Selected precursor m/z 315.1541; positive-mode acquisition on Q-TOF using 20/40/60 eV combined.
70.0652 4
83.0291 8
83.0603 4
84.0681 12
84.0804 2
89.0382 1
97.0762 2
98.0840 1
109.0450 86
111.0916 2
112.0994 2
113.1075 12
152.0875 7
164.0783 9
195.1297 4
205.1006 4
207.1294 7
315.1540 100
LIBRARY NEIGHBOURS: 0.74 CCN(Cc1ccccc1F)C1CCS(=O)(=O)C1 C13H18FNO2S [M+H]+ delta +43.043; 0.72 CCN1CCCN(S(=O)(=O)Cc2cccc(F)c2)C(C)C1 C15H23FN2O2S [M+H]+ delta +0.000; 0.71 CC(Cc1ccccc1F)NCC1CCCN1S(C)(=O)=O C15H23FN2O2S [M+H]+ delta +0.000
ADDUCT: [M+H]+
CANDIDATE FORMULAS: C17H27ClOS (-0.9 ppm), C15H23FN2O2S (+1.3 ppm), C13H25F2O4P (+3.1 ppm), C10H18N8O4 (+5.5 ppm), C10H26N4O3S2 (+7.0 ppm); 39 CHNOPSFCl formulas within 10 ppm
FORMULA: C15H23FN2O2S
DIAGNOSTIC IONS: 109.0450 = fluorobenzyl
SMILES: CCS(=O)(=O)CCN1CCN(Cc2ccccc2F)CC1
NAME: 1-[2-(ethanesulfonyl)ethyl]-4-[(2-fluorophenyl)methyl]piperazine
